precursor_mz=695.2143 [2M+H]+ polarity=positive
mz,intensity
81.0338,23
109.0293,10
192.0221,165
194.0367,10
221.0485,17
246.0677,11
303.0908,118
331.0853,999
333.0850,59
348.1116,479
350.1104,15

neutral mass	347.1037
formula	C17H18ClN3O3
groups	amide; lactam; primary amine; benzene ring; furan; aryl chloride
smiles	c1ccc(N2CCC(N(C)C(=O)c3ccc(CN)o3)C2=O)c(Cl)c1
name	5-(aminomethyl)-N-[1-(2-chlorophenyl)-2-oxopyrrolidin-3-yl]-N-methylfuran-2-carboxamide
instrument	Bruker timsTOF Pro 2
collision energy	20/40/60 eV combined
ccs	250.5
